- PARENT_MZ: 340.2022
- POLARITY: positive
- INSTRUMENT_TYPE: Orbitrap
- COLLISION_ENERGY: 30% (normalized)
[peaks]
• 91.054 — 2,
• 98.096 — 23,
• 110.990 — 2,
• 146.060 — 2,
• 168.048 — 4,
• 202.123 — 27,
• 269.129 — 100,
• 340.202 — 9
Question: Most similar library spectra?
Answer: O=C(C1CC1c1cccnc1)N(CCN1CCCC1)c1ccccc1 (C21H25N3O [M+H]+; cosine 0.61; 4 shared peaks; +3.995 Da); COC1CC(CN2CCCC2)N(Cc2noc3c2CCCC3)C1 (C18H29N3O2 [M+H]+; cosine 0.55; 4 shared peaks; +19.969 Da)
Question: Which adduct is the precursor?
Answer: [M+H]+
Question: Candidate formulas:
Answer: C20H25N3O2 (+0.7 ppm), C10H23F2N9O2 (+1.9 ppm), C18H30NO3P (-4.1 ppm), C19H30ClNO2 (-4.7 ppm); 15 CHNOPSFCl formulas within 5 ppm
Question: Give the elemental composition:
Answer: C20H25N3O2
Question: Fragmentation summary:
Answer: 269.129 C16H17N2O2+, 98.096 C6H12N+
Question: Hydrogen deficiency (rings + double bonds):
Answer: 10
Question: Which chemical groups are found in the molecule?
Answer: amide; tertiary amine; benzene ring; pyridine; pyrrolidine
Question: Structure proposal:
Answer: CCc1ccc(NC(=O)c2ccc(=O)n(CCN3CCCC3)c2)cc1
Question: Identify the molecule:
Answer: N-(4-ETHYLPHENYL)-6-OXO-1-[2-(PYRROLIDIN-1-YL)ETHYL]-1,6-DIHYDROPYRIDINE-3-CARBOXAMIDE
